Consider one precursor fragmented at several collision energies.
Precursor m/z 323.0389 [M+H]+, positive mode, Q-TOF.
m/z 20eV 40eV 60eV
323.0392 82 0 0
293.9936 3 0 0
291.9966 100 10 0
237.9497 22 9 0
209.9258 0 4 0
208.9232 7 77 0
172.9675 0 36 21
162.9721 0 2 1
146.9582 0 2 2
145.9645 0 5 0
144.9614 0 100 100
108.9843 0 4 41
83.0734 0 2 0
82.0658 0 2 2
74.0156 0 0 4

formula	C12H16Cl2N2O2S
smiles	CNC1CCCN(S(=O)(=O)c2ccc(Cl)c(Cl)c2)C1
